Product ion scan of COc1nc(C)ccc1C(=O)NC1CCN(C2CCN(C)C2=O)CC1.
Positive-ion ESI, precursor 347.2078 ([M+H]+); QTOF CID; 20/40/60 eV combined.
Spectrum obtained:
large (> 30 %): [150.0553 347.2085]
medium (5–30 %): [92.0498 99.0918 110.0967 120.0447 127.0868 181.1339 276.1707]
small (≤ 5 %): [94.0652 98.0603 233.1281]
Ion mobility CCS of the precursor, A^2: 187.4
